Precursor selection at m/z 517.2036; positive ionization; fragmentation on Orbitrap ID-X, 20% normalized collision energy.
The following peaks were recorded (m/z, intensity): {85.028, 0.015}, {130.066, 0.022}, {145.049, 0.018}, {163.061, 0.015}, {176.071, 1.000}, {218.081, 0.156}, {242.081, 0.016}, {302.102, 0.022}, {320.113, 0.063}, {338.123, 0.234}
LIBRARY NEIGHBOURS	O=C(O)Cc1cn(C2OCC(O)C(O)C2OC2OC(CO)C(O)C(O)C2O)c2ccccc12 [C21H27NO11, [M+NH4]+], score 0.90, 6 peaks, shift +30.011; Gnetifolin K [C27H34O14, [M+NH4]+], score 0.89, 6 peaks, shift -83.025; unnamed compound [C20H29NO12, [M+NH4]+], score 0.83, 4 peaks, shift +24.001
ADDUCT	[M+NH4]+
NEUTRAL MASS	499.1690
FORMULA	C22H29NO12
FRAGMENTS	338.123 C16H20NO7+; 320.113 C16H18NO6+; 218.081 C12H12NO3+; 176.071 C10H10NO2+
DIAGNOSTIC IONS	130.066 = indolylmethyl (quinolinium)
GROUPS	carboxylic acid, alcohol, glycoside, benzene ring, indole
SMILES	O=C(O)Cc1cn(C2OC(CO)C(O)C(O)C2OC2OC(CO)C(O)C(O)C2O)c2ccccc12
